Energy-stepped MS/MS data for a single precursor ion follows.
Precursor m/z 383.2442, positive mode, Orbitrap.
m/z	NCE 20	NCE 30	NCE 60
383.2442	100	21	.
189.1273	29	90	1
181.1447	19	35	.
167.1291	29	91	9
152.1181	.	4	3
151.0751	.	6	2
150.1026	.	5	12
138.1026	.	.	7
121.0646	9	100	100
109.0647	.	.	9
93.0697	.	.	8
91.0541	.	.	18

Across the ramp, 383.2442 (C22H31N4O2+) is the base peak at the low end and 121.0646 (C8H9O+) at the high end.
ADDUCT	[M+H]+
FRAGMENTS	189.1273 C13H17O+; 167.1291 C8H15N4+; 150.1026 C8H12N3+; 121.0646 C8H9O+; 91.0541 C7H7+
FORMULA	C22H30N4O2
NAME	1-(2-methoxyphenyl)-N-({5H,6H,7H,8H,9H-[1,2,4]triazolo[4,3-a]azepin-3-yl}methyl)cyclohexane-1-carboxamide
SMILES	C(NC(=O)C1(c2ccccc2OC)CCCCC1)c1nnc2n1CCCCC2
